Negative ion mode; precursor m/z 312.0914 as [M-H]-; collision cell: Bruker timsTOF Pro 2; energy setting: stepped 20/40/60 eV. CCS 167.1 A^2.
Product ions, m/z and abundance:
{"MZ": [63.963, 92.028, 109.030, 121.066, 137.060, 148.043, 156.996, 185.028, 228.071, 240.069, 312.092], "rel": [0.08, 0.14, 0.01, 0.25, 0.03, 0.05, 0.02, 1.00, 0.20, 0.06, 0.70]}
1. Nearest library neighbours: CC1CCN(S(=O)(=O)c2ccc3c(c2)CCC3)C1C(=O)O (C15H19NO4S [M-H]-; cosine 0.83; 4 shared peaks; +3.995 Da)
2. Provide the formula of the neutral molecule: C14H19NO5S
3. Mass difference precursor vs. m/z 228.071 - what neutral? C4H4O2
4. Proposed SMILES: CCOc1cccc(S(=O)(=O)N(CC)C2(C(=O)O)CC2)c1
